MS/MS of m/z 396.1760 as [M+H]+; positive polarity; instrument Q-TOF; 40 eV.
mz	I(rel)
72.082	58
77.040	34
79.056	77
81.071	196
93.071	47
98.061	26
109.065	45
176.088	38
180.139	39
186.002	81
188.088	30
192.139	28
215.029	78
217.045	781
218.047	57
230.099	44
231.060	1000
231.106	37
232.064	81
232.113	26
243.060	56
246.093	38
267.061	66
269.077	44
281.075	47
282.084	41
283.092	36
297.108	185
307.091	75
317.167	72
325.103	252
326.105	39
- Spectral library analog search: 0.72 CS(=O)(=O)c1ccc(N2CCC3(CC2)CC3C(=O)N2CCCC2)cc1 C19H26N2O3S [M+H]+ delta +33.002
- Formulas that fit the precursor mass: C19H26FN3O3S (+2.1 ppm), C24H23F2NO2 (-2.4 ppm), C16H31Cl2N5S (+2.5 ppm), C15H28ClFN5O2P (+8.6 ppm); 98 CHNOPSFCl formulas within 10 ppm
- Formula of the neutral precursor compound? C19H26FN3O3S
- Detected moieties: amide; aniline nitrogen; sulfonamide; benzene ring; piperidine; aryl fluoride
- What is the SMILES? CNS(=O)(=O)c1ccc(N2CCC3(CC2)CC3C(=O)N(C)C2CC2)c(F)c1
